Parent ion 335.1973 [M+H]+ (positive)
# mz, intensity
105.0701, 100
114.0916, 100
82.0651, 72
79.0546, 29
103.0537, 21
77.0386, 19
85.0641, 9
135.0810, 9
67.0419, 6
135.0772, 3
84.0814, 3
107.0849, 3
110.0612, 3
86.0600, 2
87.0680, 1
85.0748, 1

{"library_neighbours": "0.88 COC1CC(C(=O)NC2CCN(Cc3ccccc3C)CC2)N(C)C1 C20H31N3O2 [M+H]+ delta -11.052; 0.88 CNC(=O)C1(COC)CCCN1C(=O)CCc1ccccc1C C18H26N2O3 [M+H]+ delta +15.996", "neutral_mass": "334.1893", "formula": "C18H26N2O4", "fragments": "114.0916 C6H12NO+, 105.0701 C8H9+, 103.0537 C8H7+, 82.0651 C5H8N+, 79.0546 C6H7+", "diagnostic_ions": "77.0386 = phenyl", "smiles": "CNC(=O)C1(COC)CCCN1C(=O)Cc1cc(C)ccc1OC", "instrument": "Bruker timsTOF Pro 2", "collision_energy": "60 eV", "ccs": "176.4"}
